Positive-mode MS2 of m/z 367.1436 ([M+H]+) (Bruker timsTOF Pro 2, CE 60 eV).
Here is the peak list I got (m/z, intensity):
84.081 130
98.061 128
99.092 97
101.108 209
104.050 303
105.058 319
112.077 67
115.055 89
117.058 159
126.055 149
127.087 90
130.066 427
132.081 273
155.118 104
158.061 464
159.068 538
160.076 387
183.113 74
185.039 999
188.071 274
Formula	C16H22N4O4S
Smiles	CC1CNCCN1C(=O)C1CC(=O)N(c2cccc(S(N)(=O)=O)c2)C1
